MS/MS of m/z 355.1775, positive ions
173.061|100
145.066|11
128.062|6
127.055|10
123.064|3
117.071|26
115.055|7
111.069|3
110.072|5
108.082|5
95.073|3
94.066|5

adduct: [M+H]+
neutral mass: 354.1692
candidate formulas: C19H22N4O3 (+2.9 ppm), C11H27ClN8OS (-4.2 ppm), C11H26N6O5S (+4.8 ppm), C18H26O7 (+6.7 ppm), C13H27FN4O4S (-9.8 ppm); 52 CHNOPSFCl formulas within 10 ppm
formula: C19H22N4O3
fragments: 173.061 C11H9O2+, 145.066 C10H9O+, 117.071 C9H9+
groups: amide, methoxy, benzene ring, pyrrolidine, furan
name: 4-[(3S,4S)-1-(3-ethyl-1-benzofuran-2-carbonyl)-4-methoxypyrrolidin-3-yl]-1-methyl-1H-1,2,3-triazole
smiles: CCc1c(C(=O)N2CC(OC)C(c3cn(C)nn3)C2)oc2ccccc12
instrument: Bruker timsTOF Pro 2
collision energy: 40 eV
ccs: 185.2
